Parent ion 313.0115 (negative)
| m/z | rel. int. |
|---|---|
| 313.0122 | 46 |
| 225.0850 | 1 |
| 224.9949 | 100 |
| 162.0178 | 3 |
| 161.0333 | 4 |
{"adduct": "[M-H]-", "neutral_mass": "314.0184", "candidate_formulas": "C9H9F3N2O5S (+1.1 ppm), C20H4F2O2 (+2.7 ppm), C19H6O5 (-8.7 ppm), C9H16Cl2F3O2P (-9.3 ppm); 98 CHNOPSFCl formulas within 10 ppm", "formula": "C9H9F3N2O5S", "precursor_ion": "C9H8F3N2O5S-", "smiles": "O=C(O)C(O)CNS(=O)(=O)c1cccnc1C(F)(F)F", "instrument": "Bruker timsTOF Pro 2", "collision_energy": "20 eV", "ccs": "154.1"}
